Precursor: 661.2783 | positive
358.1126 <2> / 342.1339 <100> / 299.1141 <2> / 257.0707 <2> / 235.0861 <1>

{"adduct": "[2M+Na]+", "neutral_mass": "319.1445", "formula": "C15H18FN5O2", "fragments": "342.1339 C15H18FN5NaO2+", "instrument": "Bruker timsTOF Pro 2", "collision_energy": "stepped 20/40/60 eV", "ccs": "263.7"}
